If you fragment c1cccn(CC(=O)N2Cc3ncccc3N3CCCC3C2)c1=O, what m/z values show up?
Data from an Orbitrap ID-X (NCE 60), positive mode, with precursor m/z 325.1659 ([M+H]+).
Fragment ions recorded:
80.0491/0.84
96.0440/0.10
108.0440/1.00
126.0546/0.15
136.0389/0.47
161.1070/0.06
173.1071/0.22
190.1337/0.14
